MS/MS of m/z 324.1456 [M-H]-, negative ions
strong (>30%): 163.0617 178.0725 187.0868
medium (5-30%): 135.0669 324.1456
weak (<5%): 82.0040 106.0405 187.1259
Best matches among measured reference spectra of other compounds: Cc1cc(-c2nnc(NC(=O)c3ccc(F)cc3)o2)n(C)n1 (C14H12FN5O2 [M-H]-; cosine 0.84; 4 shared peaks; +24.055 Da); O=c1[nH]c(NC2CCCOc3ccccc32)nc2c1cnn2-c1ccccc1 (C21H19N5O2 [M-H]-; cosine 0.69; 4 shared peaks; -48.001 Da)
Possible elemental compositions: C12H20ClN9 (-0.4 ppm), C12H19F4N5O (+0.9 ppm), C14H23ClF3N3 (-1.2 ppm), C14H25F2NO3S (+1.7 ppm), C17H19N5O2 (-3.1 ppm); 15 CHNOPSFCl formulas within 5 ppm
Which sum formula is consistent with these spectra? C17H19N5O2
Looking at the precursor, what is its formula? C17H18N5O2-
What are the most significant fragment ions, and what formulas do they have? 178.0725 C7H8N5O-; 163.0617 C7H7N4O-; 135.0669 C6H7N4-
Report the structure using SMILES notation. Cc1cc(-c2nnc(NC(=O)Cc3ccc(C)c(C)c3)o2)n(C)n1
Instrument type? Orbitrap ID-X
Energy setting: NCE 30%
